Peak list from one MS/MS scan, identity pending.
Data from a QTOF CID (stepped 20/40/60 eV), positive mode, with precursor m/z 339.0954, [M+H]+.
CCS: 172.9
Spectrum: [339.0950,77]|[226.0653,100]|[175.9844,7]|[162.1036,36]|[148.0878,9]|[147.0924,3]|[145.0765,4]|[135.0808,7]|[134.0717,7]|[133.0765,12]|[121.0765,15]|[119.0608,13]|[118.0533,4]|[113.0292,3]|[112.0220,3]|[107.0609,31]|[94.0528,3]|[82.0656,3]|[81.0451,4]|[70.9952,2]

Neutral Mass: 338.0871
Precursor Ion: C14H19N4O2S2+
Formula: C14H18N4O2S2
Rdbe: 8
Groups: sulfonamide; piperidine; thiazole; pyrimidine
Smiles: Cc1nc(C)c(S(=O)(=O)N2CCC(c3ncccn3)CC2)s1
Name: 2-{1-[(2,4-dimethyl-1,3-thiazol-5-yl)sulfonyl]piperidin-4-yl}pyrimidine
